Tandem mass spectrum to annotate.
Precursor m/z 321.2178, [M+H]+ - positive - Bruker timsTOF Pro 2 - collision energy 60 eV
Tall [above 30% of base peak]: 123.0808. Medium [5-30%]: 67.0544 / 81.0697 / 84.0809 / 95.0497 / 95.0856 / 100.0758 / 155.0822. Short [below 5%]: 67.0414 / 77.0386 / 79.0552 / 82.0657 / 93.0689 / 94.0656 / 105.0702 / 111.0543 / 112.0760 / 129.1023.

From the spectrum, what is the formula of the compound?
C18H28N2O3
Structure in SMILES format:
Cc1cc(C(C)C(=O)N2CC(C)C(N3CCOCC3)C2)c(C)o1
